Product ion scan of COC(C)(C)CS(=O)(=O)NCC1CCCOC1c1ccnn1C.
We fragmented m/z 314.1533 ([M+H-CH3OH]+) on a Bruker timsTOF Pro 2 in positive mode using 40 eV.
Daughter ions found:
High [above 30% of base peak]: 167.119 [C9H15N2O+]. Mid [5-30%]: 95.062 [C5H7N2+]	119.017 [C4H7O2S+]	121.077 [C7H9N2+]	149.107 [C9H13N2+]	179.118 [C10H15N2O+]. Low [below 5%]: 97.065 [C6H9O+]	108.082	118.066 [C8H8N+]	119.073 [C8H9N+]	122.086	133.077 [C8H9N2+]	134.085 [C8H10N2+]	146.086	161.107 [C10H13N2+]	203.037.
